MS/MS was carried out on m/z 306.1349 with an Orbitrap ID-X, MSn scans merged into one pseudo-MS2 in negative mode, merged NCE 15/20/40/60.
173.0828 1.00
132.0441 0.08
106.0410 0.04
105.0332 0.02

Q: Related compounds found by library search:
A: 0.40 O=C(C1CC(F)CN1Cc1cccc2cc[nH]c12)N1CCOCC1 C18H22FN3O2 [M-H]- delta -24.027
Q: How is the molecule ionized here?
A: [M-H]-
Q: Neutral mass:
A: 307.1433
Q: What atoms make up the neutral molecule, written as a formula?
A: C17H17N5O
Q: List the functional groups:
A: urea; benzene ring; pyridine
Q: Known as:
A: 3-{2-CYCLOPROPYL-[1,2,4]TRIAZOLO[1,5-A]PYRIDIN-8-YL}-1-(4-METHYLPHENYL)UREA
Q: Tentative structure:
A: Cc1ccc(NC(=O)Nc2cccn3nc(C4CC4)nc23)cc1
